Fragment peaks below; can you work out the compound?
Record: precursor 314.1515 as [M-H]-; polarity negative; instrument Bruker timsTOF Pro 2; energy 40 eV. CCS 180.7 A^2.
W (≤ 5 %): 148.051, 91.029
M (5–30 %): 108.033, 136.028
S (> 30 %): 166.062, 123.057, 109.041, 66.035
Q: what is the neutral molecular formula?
C17H21N3O3
Which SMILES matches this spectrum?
COc1ccc(CC(C)N(C)C(=O)c2cc(C(N)=O)c[nH]2)cc1
Identify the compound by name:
N2-[1-(4-methoxyphenyl)propan-2-yl]-N2-methyl-1H-pyrrole-2,4-dicarboxamide
